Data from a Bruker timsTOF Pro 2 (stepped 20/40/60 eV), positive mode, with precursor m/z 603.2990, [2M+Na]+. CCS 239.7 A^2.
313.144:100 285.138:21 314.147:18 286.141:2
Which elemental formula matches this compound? C15H19FN4O.
